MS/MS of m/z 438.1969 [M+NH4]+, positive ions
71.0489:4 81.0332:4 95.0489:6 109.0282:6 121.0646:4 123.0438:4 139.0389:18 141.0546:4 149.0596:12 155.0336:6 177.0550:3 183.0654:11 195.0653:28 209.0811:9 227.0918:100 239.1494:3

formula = C18H28O11
precursor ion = C18H32NO11+
fragments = 227.0918 C11H15O5+, 195.0653 C10H11O4+, 183.0654 C9H11O4+, 149.0596 C9H9O2+, 139.0389 C7H7O3+
class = Carbohydrates and carbohydrate conjugates
smiles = O(C)C1CC2C(C(=O)OC)=COC(OC3OC(CO)C(O)C(O)C3O)C2C(C)O1
reported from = Cornus officinalis, Sarracenia purpurea, among others
instrument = Orbitrap ID-X
collision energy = stepped or merged NCE 15/20/60
